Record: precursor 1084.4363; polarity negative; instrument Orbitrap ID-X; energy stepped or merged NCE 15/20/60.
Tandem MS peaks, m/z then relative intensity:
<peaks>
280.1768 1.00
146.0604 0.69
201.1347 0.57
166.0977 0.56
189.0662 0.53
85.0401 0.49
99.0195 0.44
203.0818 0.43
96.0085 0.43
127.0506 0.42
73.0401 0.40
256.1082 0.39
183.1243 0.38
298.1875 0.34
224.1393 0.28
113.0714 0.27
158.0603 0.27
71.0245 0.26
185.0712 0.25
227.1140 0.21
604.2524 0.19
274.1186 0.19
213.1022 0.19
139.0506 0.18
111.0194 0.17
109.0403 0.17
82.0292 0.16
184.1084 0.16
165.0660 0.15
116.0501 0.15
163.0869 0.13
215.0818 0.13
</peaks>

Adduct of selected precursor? [M+HCOO]-
Neutral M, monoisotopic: 1039.4368
So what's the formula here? C46H65N13O11S2
Ring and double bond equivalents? 21
Give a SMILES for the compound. NCCCCC(NC(=O)C1CCCN1C(=O)C1CSSCC(N)C(=O)NC(Cc2ccccc2)C(=O)NC(Cc2ccccc2)C(=O)NC(CCC(N)=O)C(=O)NC(CC(N)=O)C(=O)N1)C(=O)NCC(N)=O
State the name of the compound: Felypressin
